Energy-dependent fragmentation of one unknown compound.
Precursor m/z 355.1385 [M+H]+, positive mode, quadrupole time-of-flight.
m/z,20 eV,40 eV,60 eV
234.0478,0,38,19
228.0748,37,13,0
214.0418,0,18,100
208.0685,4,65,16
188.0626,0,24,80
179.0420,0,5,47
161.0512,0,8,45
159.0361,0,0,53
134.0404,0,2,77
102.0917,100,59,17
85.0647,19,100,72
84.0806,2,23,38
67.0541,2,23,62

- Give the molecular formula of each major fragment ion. 234.0478 C11H6F2N3O+, 228.0748 C10H9F3N3+, 208.0685 C10H8F2N3+, 102.0917 C5H12NO+, 85.0647 C5H9O+, 84.0806 C5H10N+, 67.0541 C5H7+
- What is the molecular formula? C16H17F3N4O2
- Best-matching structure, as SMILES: O=C(NCC1CCCO1)Nc1cnn(-c2ccccc2)c1C(F)(F)F
